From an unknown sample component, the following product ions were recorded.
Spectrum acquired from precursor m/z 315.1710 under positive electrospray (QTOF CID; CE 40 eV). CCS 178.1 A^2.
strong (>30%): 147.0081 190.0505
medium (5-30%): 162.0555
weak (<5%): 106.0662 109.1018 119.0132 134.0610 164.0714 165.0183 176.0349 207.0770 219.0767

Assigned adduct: [M+H]+. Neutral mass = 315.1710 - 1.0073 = 314.1637 Da.
36 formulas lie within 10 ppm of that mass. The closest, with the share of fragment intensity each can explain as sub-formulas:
C11H22N8OS 0.0 ppm, 99%
C13H25F3N2OS -0.8 ppm, 97%
C18H22N2O3 +2.2 ppm, 99%
C13H23ClN6O +4.9 ppm, 99%
C12H23N6O2P +5.5 ppm, 99%
Coverage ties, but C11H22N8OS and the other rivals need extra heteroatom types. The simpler C18H22N2O3 is right (+2.2 ppm; RDBE 9).
Assign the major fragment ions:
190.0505 C10H8NO3+, loss of C8H15N
162.0555 C9H8NO2+, loss of C9H15NO
147.0081 C8H3O3+, loss of C10H20N2
Structure: O=C1NCCOc2ccc(C(=O)N3CCC3C3CCCC3)cc21 (C18H22N2O3).
